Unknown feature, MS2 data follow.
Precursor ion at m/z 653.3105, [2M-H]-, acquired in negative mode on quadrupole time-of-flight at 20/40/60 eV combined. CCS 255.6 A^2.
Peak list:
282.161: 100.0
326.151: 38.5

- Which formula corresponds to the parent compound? C18H21N3O3
- Structure, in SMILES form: Cn1nccc1C(NC(=O)CC1CCCc2ccccc21)C(=O)O
